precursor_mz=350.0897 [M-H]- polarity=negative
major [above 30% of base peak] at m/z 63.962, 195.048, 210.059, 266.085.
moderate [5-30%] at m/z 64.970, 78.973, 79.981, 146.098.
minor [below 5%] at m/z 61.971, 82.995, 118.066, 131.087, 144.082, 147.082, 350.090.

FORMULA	C17H21NO3S2
PRECURSOR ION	C17H20NO3S2-
FRAGMENTS	266.085 C13H16NO3S-; 210.059 C10H12NO2S-; 195.048 C10H11O2S-; 79.981 H2NO2S-; 78.973 HNO2S-; 64.970 HO2S-; 63.962 O2S-; 61.971 NOS-
SMILES	c1cc2c(cc1S(=O)(=O)NCC(C)(O)c1cccs1)CCCC2
INSTRUMENT	Orbitrap ID-X, MSn scans merged into one pseudo-MS2
COLLISION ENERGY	NCE 20/30/40/60 merged
